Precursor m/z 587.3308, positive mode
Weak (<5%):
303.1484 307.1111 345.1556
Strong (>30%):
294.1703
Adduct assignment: [2M+H]+. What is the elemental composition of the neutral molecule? C16H23NO4. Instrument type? Bruker timsTOF Pro 2. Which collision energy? 20 eV. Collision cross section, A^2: 229.6.
